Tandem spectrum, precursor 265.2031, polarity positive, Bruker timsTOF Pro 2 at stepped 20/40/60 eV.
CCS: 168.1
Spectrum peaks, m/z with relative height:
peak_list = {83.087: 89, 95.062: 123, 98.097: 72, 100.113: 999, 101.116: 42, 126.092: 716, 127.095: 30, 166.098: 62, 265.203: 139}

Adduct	[M+H]+
Formula	C14H24N4O
Smiles	c1n[nH]c(C)c1CCCNC(=O)N1CCCCC1C
Name	2-methyl-N-[3-(5-methyl-1H-pyrazol-4-yl)propyl]piperidine-1-carboxamide
